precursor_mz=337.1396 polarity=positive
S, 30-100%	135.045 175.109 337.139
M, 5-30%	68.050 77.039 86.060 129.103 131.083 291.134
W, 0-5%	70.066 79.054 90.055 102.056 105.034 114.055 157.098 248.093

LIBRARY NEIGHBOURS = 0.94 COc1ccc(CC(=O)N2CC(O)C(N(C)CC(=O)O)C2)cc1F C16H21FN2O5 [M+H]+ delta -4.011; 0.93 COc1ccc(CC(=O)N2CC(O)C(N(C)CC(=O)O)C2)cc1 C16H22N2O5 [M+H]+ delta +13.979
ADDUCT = [M+H]+
CANDIDATE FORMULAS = C16H20N2O6 (+0.6 ppm), C19H22ClFO2 (+9.2 ppm), C10H18F2N8OS (+9.2 ppm); 65 CHNOPSFCl formulas within 10 ppm
FORMULA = C16H20N2O6
FRAGMENTS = 291.134 C15H19N2O4+; 175.109 C7H15N2O3+; 135.045 C8H7O2+
SMILES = CN(CC(=O)O)C1CN(C(=O)Cc2ccc3c(c2)OCO3)CC1O
INSTRUMENT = Bruker timsTOF Pro 2
COLLISION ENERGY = 20/40/60 eV combined
CCS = 175.9
